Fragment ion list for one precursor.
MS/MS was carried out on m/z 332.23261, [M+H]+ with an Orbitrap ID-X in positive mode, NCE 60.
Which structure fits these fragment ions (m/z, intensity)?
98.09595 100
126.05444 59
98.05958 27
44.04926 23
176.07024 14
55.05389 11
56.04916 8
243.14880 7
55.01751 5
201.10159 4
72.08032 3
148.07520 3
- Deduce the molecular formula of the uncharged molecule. C19H29N3O2
- Translate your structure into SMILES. CC(C)c1ccc(NC(=O)CCC(=O)NCCN2CCCC2)cc1
